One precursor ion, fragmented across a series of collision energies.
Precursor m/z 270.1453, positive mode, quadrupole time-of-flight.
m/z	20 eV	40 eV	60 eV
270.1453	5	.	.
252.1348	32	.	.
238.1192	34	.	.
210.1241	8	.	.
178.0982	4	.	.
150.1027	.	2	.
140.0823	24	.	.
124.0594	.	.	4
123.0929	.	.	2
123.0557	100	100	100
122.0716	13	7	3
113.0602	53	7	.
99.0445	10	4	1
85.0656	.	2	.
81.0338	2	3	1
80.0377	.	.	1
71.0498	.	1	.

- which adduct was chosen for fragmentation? [M+H]+
- Which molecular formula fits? C12H19N3O4
- Proposed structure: COCC(C)(CC(=O)O)NC(=O)c1cc(C)n(C)n1
- What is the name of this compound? 3-[(1,5-dimethyl-1H-pyrazol-3-yl)formamido]-4-methoxy-3-methylbutanoic acid
